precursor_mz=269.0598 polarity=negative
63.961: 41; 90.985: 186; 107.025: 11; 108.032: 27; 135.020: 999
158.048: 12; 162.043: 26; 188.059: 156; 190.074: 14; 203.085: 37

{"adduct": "[M-H]-", "neutral_mass": "270.0674", "candidate_formulas": "C11H14N2O4S (-1.3 ppm), C8H12F2N2O6 (+2.7 ppm), C7H13F2N4O3P (-8.4 ppm); 38 CHNOPSFCl formulas within 10 ppm", "formula": "C11H14N2O4S", "fragments": "188.059 C10H8N2O2-; 135.020 C6H3N2O2-; 90.985 C2H3O2S-; 63.961 O2S-", "smiles": "COc1ccc(NC(=O)C2CCS(=O)(=O)C2)cn1", "instrument": "Bruker timsTOF Pro 2", "collision_energy": "40 eV", "ccs": "182.4"}
